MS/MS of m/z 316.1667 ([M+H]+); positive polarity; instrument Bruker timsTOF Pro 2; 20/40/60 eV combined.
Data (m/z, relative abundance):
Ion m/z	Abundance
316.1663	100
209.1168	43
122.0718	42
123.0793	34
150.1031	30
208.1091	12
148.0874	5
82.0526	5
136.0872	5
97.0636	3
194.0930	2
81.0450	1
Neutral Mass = 315.1583
Precursor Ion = C17H22N3O3+
Fragments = 208.1091 C10H14N3O2+, 150.1031 C8H12N3+, 148.0874 C8H10N3+, 123.0793 C8H11O+, 122.0718 C6H8N3+
Formula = C17H21N3O3
Rdbe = 9
Groups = ester; methoxy; benzene ring
Smiles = COC(=O)C1CCc2nnc(COc3ccc(C)cc3)n2CC1
